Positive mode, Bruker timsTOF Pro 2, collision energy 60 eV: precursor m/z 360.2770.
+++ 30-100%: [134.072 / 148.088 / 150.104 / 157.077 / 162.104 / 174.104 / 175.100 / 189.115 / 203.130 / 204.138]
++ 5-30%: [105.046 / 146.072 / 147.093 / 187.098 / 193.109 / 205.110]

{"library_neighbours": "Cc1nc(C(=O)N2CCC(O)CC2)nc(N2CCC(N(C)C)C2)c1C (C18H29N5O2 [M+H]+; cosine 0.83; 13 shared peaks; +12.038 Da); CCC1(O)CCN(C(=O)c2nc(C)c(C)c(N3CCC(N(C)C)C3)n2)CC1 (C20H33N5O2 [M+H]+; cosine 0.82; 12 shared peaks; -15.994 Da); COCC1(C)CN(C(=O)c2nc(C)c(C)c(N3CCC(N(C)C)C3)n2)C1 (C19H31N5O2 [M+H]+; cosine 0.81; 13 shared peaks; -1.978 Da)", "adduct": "[M+H]+", "formula": "C20H33N5O", "fragments": "203.130 C11H15N4+, 189.115 C10H13N4+, 175.100 C9H11N4+, 174.104 C10H12N3+, 162.104 C9H12N3+, 150.104 C8H12N3+, 148.088 C8H10N3+, 134.072 C7H8N3+", "smiles": "Cc1nc(C(=O)N(C)C2CC(C)(C)C2)nc(N2CCC(N(C)C)C2)c1C"}
